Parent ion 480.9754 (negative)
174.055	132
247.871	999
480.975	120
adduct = [M-H]-
formula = C19H20Br2N2O3
precursor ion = C19H19Br2N2O3-
fragments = 247.871 C6H4Br2N-, 174.055 C10H8NO2-
groups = urea; benzene ring; aryl bromide
smiles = O1C(c2ccccc2)C(NC(=O)Nc2ccc(Br)cc2Br)COC1(C)C
instrument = Orbitrap ID-X
collision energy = NCE 20%
